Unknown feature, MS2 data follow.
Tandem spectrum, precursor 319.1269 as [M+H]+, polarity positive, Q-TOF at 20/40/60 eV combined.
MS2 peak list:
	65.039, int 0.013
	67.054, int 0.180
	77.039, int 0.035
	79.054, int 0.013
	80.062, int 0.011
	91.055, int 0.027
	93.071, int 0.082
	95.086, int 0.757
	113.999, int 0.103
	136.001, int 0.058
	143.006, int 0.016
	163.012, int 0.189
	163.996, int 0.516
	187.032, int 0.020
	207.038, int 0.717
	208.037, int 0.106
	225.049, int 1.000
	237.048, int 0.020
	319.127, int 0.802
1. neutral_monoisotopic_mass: 318.1191
2. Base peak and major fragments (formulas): 225.049 C7H8F3N2O3+; 207.038 C7H6F3N2O2+; 163.996 C5HF3NO2+; 163.012 C5H2F3N2O+; 136.001 C4HF3NO+; 95.086 C7H11+; 77.039 C6H5+; 67.054 C5H7+
3. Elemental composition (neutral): C14H17F3N2O3
4. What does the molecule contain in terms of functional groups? amide; morpholine; trifluoromethyl
5. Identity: 4-[5-(trifluoromethyl)-1,3-oxazole-4-carbonyl]-1-oxa-4-azaspiro[5.5]undecane
6. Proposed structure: C(=O)(c1ncoc1C(F)(F)F)N1CCOC2(CCCCC2)C1
